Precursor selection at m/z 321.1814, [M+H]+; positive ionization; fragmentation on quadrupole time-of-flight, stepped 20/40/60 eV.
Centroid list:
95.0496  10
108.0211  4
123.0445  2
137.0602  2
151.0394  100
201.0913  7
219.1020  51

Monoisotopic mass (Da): 320.1736. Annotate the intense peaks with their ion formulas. 219.1020 C13H15O3+, 201.0913 C13H13O2+, 151.0394 C8H7O3+, 95.0496 C6H7O+. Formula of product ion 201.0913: C13H13O2+. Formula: C17H24N2O4. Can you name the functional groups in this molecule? amide, methoxy, benzene ring. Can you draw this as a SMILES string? COc1ccc(C(=O)N(C)CCC(N)=O)c(OC2CCCC2)c1.
